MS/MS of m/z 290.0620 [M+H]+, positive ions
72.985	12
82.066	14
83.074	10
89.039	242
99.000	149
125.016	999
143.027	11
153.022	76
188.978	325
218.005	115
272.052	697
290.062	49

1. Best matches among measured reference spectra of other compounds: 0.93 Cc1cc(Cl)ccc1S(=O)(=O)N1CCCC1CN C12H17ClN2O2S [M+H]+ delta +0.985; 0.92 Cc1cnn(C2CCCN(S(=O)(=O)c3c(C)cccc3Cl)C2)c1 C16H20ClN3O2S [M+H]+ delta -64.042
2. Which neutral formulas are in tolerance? C7H11ClF3N5O2 (-2.1 ppm), C10H15N3O3S2 (-2.6 ppm), C12H16ClNO3S (+2.7 ppm), C10H18ClF2NS2 (+3.5 ppm), C11H13F2N3S2 (+9.8 ppm); 50 CHNOPSFCl formulas within 10 ppm
3. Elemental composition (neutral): C12H16ClNO3S
4. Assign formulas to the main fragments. 272.052 C12H15ClNO2S+, 218.005 C8H9ClNO2S+, 188.978 C7H6ClO2S+, 125.016 C7H6Cl+, 89.039 C7H5+
5. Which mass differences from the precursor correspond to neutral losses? H2O (water) to 272.052
6. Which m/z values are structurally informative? 125.016 = chlorobenzyl
7. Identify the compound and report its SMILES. O=S(=O)(c1ccc(C)c(Cl)c1)N1CCCC(O)C1
8. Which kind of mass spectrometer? Bruker timsTOF Pro 2
9. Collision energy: 20/40/60 eV combined
10. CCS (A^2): 160.4
